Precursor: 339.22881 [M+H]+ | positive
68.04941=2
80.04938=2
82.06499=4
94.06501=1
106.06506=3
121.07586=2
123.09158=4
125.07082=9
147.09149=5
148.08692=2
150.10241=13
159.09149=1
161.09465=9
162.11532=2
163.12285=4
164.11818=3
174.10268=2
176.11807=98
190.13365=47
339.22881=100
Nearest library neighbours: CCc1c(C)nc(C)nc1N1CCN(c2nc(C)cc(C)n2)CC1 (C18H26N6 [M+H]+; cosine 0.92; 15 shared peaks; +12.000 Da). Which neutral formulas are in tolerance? C11H30N8O2S (+0.9 ppm), C19H26N6 (-1.1 ppm), C18H36ClFS (+1.5 ppm), C16H35FN2S2 (-3.1 ppm); 11 CHNOPSFCl formulas within 5 ppm. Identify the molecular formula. C19H26N6. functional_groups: piperazine, pyrimidine. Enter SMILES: n1c(C)cc(C)nc1N1CCN(c2nc(C3CC3)nc(C)c2C)CC1. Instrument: Orbitrap ID-X. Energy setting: merged NCE 20/45/60.
